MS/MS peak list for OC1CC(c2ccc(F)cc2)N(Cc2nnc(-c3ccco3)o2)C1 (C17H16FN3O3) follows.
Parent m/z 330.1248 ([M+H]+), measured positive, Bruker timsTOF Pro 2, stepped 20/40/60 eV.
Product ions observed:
TALL:
194.098 [C11H13FNO+], 109.045 [C7H6F+]
MEDIUM:
176.088 [C11H11FN+], 147.061 [C10H8F+], 149.076 [C10H10F+], 137.035 [C6H5N2O2+], 312.115 [C17H15FN3O2+]
SHORT:
127.055, 146.053 [C10H7F+], 330.126 [C17H17FN3O3+], 159.061 [C11H8F+], 164.087 [C10H11FN+]
Ion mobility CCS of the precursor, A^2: 177.5
